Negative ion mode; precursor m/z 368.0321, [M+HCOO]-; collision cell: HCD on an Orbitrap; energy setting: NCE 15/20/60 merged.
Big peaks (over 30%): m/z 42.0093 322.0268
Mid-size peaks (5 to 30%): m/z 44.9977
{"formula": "C13H11Cl2N5O", "fragments": "322.0268 C13H10Cl2N5O-", "neutral_losses": "CH2O2 (formic acid from the adduct) to 322.0268", "smiles": "Cn1nnnc1NCc1ccc(-c2ccc(Cl)cc2Cl)o1"}
